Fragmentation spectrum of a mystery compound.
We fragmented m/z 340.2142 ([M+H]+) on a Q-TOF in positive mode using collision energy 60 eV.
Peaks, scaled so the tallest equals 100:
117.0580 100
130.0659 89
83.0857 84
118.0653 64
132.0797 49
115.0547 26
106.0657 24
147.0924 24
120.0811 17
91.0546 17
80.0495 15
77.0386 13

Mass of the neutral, [M+H]+ basis: 340.2142 - 1.0073 = 339.2069 Da
Against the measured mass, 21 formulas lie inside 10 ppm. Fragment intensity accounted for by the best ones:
C16H26FN5O2 -0.4 ppm, 100%
C17H30N3O2P -1.9 ppm, 100%
C18H30ClN3O -2.4 ppm, 78%
C19H25N5O +3.0 ppm, 100%
C16H29N5OS -7.0 ppm, 100%
Fragment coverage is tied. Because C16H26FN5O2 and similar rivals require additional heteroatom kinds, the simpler C19H25N5O is chosen (+3.0 ppm; RDBE 10).
Fragment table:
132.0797 C9H10N+, loss of C10H16N4O
130.0659 C9H8N+, loss of C10H18N4O
118.0653 C8H8N+, loss of C11H18N4O
117.0580 C8H7N+, loss of C11H19N4O
115.0547 C9H7+, loss of C10H19N5O
106.0657 C7H8N+, loss of C12H18N4O
83.0857 C6H11+, loss of C13H15N5O
Verdict: C1(Cn2nnc(C(=O)N3CCCC3c3cccnc3)c2C)CCCC1 (formula C19H25N5O).
